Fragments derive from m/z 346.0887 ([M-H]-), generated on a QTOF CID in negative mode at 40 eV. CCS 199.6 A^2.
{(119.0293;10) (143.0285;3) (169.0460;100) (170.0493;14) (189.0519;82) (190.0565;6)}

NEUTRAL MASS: 347.0969
FORMULA: C18H15F2NO4
FRAGMENTS: 189.0519 C12H7F2-; 169.0460 C12H6F-
GROUPS: carboxylic acid; amide; benzene ring; morpholine; aryl fluoride
SMILES: O=C(O)C1CN(C(=O)c2ccc(-c3ccc(F)cc3)cc2F)CCO1
